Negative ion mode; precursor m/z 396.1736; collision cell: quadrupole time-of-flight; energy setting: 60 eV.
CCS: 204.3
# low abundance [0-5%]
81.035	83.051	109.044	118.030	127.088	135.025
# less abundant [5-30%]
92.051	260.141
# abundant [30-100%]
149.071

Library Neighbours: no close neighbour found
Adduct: [M-H]-
Candidate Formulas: C22H24FN3O3 (+1.8 ppm), C14H28F5N3O2S (-3.4 ppm), C16H26F3N3O5 (-4.0 ppm), C19H34Cl2FNS (+9.0 ppm); 85 CHNOPSFCl formulas within 10 ppm
Formula: C22H24FN3O3
Smiles: CNC(=O)c1cccc(NC(=O)C2CCCN(C(=O)Cc3ccc(F)cc3)C2)c1
Name: 1-[2-(4-fluorophenyl)acetyl]-N-[3-(methylcarbamoyl)phenyl]piperidine-3-carboxamide
